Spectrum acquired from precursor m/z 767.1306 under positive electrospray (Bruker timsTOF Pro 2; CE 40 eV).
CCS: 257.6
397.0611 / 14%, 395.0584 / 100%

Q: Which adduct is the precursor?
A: [2M+Na]+
Q: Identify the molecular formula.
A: C19H17ClN2O2S
